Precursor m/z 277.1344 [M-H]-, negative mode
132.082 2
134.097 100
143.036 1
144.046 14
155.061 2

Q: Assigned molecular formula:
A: C18H18N2O
Q: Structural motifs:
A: amide; benzene ring; indole
Q: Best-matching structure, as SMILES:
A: Cc1cc(C)cc(N(C)C(=O)c2c[nH]c3ccccc23)c1
Q: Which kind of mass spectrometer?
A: Bruker timsTOF Pro 2
Q: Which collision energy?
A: 40 eV
Q: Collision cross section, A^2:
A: 170.8
